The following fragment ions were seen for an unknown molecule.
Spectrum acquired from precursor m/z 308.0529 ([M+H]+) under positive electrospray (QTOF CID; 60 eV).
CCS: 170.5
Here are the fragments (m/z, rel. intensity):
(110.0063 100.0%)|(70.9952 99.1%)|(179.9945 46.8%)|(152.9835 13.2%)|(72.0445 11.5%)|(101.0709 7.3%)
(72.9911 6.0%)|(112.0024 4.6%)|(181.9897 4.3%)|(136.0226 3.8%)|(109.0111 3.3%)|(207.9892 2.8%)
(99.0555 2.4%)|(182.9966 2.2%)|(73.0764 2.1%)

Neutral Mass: 307.0449
Formula: C13H13N3O2S2
Smiles: O=C1CN(C(=O)Cc2csc(-c3ccsc3)n2)CCN1
